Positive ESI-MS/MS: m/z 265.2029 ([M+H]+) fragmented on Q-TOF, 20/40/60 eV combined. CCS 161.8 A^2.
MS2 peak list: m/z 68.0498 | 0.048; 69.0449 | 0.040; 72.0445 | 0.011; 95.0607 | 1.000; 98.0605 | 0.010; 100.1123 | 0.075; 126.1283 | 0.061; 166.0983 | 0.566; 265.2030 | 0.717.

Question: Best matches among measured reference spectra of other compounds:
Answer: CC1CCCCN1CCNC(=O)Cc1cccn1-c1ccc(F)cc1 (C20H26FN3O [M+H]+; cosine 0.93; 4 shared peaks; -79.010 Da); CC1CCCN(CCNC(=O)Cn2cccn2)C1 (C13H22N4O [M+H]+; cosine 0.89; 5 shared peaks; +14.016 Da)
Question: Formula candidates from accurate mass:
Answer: C14H24N4O (+2.3 ppm), C13H29ClN2O (-4.6 ppm), C7H21FN10 (+8.2 ppm); 6 CHNOPSFCl formulas within 10 ppm
Question: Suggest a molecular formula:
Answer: C14H24N4O
Question: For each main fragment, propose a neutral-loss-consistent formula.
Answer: 166.0983 C8H12N3O+; 126.1283 C8H16N+; 100.1123 C6H14N+; 95.0607 C5H7N2+; 68.0498 C4H6N+
Question: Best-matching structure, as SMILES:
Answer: CC1CCCN(CCNC(=O)C(C)n2cccn2)C1
Question: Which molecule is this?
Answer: N-[2-(3-methylpiperidin-1-yl)ethyl]-2-(1H-pyrazol-1-yl)propanamide
